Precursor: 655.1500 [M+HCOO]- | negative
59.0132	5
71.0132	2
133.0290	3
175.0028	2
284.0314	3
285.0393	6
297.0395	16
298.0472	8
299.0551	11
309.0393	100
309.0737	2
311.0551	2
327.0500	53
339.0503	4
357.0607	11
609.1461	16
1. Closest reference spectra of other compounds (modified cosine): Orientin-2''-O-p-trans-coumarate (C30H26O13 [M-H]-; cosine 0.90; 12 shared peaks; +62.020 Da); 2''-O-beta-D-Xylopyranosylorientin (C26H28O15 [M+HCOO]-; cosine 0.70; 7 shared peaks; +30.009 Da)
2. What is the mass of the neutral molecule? 610.1534
3. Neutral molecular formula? C27H30O16
4. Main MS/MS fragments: 609.1461 C27H29O16-; 327.0500 C17H11O7-; 309.0393 C17H9O6-; 299.0551 C16H11O6-; 297.0395 C16H9O6-
5. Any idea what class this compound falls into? Phenylpropanoids and polyketides / Flavonoids
6. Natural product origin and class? Shikimates and Phenylpropanoids; Flavonoids; Flavones
7. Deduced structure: O=c1cc(-c2ccc(O)c(O)c2)oc2c(C3OC(CO)C(O)C(O)C3OC3OC(CO)C(O)C(O)C3O)c(O)cc(O)c12
8. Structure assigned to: 2''-O-beta-L-galactopyranosylorientin
9. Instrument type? Orbitrap ID-X
10. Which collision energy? merged NCE 15/20/60
